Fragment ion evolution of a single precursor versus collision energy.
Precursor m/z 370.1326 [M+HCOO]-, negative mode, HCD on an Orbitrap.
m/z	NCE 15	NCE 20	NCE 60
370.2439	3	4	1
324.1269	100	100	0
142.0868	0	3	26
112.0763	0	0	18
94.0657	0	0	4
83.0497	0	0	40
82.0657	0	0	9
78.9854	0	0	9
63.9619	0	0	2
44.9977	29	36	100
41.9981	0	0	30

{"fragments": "324.1269 C16H22NO4S-, 142.0868 C7H12NO2-, 112.0763 C6H10NO-, 83.0497 C5H7O-, 41.9981 CNO-", "formula": "C16H23NO4S", "smiles": "Cc1ccc(CNC(=O)C2(C(C)C)COC2)cc1S(C)(=O)=O"}
